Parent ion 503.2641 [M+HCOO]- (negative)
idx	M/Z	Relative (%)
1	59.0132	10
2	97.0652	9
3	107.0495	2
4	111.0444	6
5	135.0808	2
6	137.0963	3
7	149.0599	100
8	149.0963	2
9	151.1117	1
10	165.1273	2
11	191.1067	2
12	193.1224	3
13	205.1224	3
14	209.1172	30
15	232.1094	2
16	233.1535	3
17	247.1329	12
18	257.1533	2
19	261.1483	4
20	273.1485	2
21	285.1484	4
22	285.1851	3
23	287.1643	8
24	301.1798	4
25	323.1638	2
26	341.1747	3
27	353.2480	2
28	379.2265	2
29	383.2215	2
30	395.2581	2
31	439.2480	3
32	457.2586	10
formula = C27H38O6
fragments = 247.1329 C15H19O3-; 209.1172 C12H17O3-; 149.0599 C9H9O2-
diagnostic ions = 59.0132 = acetate or sugar cross-ring ion
class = Lipids and lipid-like molecules / Prenol lipids
np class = Terpenoids > Triterpenoids > Lanostane, Tirucallane and Euphane triterpenoids
smiles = CC(CCC(=O)O)C1CC(=O)C2(C)C3=C(C(=O)CC12C)C1(C)CCC(=O)C(C)(C)C1CC3O
name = lucidenic acid A
instrument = Orbitrap ID-X
collision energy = NCE 60%
